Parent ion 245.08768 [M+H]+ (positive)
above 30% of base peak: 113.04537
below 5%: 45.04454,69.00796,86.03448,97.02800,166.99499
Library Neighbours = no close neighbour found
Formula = C8H12N4O5
Precursor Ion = C8H13N4O5+
Class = Carbohydrates and carbohydrate conjugates
Np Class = Carbohydrates; Nucleosides; Purine nucleos(t)ides
Smiles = Nc1ncn(C2OC(CO)C(O)C2O)c(=O)n1
Name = 5-azacytidine
Instrument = Orbitrap ID-X
Collision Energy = NCE 30
